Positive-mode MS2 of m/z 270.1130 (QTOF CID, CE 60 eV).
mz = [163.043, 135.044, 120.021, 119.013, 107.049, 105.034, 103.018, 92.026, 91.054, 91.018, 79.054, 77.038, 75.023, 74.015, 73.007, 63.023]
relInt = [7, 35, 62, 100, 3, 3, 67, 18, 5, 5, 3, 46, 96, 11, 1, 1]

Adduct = [M+H]+
Precursor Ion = C16H16NO3+
Formula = C16H15NO3
Groups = ester; amide; methoxy; benzene ring
Smiles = COC(=O)c1ccc(C(=O)Nc2ccccc2C)cc1
